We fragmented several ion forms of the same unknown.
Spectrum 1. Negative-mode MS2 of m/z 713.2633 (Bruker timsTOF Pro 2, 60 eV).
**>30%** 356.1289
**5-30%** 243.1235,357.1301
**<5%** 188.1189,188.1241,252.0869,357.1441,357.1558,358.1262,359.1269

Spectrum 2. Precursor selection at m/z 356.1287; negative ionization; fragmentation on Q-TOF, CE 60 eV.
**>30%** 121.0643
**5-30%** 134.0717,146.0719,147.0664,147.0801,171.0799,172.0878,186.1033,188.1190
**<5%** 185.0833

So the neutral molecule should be 357.1353 from 713.2633 as [2M-H]-, 357.1360 from 356.1287 as [M-H]-.
- What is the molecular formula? C18H20ClN5O
- Annotated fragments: from the [2M-H]- precursor, 356.1289 C18H19ClN5O-, 243.1235 C13H15N4O-
- Structure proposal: O=C(c1ccncc1Cl)N1CC(c2nc(C3CC3)n[nH]2)C(C2CC2)C1
